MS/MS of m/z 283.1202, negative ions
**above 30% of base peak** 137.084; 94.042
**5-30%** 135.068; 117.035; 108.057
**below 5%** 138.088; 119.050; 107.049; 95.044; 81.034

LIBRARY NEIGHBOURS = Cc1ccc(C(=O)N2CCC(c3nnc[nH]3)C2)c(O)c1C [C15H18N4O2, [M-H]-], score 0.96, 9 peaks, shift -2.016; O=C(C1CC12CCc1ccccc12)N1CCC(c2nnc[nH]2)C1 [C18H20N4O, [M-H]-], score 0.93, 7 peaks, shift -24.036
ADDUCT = [M-H]-
CANDIDATE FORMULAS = C15H16N4O2 (+0.5 ppm), C12H20ClF3N2 (+2.7 ppm), C11H12N10 (+10.0 ppm); 27 CHNOPSFCl formulas within 10 ppm
FORMULA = C15H16N4O2
FRAGMENTS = 137.084 C6H9N4-, 135.068 C6H7N4-, 119.050 C8H7O-, 117.035 C8H5O-, 108.057 C5H6N3-, 94.042 C4H4N3-, 81.034 C5H5O-
SMILES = O=C(C1Cc2ccccc2O1)N1CCC(c2nnc[nH]2)C1
INSTRUMENT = Bruker timsTOF Pro 2
COLLISION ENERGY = 60 eV
CCS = 170.9
